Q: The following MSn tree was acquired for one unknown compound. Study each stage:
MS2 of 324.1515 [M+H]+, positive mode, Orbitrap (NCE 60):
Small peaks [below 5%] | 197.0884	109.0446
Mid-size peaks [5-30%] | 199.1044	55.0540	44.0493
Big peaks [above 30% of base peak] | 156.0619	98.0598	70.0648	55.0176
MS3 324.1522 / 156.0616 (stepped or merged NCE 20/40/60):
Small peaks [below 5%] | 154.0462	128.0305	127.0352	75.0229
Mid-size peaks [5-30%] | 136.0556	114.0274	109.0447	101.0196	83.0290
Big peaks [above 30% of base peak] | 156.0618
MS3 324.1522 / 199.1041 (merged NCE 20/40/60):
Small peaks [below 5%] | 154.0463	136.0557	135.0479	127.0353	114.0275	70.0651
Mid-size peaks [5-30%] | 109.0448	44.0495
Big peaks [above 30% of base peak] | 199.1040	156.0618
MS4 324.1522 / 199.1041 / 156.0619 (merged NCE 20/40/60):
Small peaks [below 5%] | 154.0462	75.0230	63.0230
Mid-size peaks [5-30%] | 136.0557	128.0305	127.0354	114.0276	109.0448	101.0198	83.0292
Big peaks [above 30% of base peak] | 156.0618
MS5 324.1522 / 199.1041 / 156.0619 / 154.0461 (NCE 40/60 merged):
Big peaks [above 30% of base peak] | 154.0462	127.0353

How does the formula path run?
C16H20F2N3O2+, minus C8H12N2O2 gives C8H8F2N+
C16H20F2N3O2+, minus C6H7NO2 gives C10H13F2N2+, minus C2H5N gives C8H8F2N+, minus H2 gives C8H6F2N+
Top-ranked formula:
C16H19F2N3O2
Structure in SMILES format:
O=C1CCCC(C(=O)N2CCN(c3cccc(F)c3F)CC2)N1
